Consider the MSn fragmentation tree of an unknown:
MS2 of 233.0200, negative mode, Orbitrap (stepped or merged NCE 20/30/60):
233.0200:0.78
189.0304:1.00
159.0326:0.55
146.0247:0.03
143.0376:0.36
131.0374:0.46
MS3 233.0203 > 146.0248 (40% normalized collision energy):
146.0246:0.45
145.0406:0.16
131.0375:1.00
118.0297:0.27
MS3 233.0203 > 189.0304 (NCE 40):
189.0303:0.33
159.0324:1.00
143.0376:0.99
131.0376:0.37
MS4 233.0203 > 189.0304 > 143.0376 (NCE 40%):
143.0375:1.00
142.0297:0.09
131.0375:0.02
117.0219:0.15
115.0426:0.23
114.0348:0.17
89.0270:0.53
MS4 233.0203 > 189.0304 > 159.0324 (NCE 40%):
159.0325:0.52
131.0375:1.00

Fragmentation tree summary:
C10H5N2O5- -(CO2)-> C9H5N2O3- -(NO2)-> C9H5NO-
C10H5N2O5- -(CO2)-> C9H5N2O3- -(NO)-> C9H5NO2-
Q: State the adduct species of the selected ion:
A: [M-H]-
Q: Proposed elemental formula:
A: C10H6N2O5
Q: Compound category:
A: Quinoline carboxylic acids
Q: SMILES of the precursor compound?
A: O=C(O)c1c[nH]c2c([N+](=O)[O-])cccc2c1=O
